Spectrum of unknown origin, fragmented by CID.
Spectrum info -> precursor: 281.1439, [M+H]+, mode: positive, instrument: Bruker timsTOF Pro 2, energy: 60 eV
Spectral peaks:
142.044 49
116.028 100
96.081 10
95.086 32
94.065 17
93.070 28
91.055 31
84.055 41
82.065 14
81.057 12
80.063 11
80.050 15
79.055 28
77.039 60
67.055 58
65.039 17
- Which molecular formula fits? C13H20N4OS
- What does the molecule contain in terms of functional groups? amide, thioether
- Structure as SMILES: CC(Sc1nncn1C)C(=O)NCC1(C2CC2)CC1
- Substance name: N-({[1,1'-bi(cyclopropane)]-1-yl}methyl)-2-[(4-methyl-4H-1,2,4-triazol-3-yl)sulfanyl]propanamide
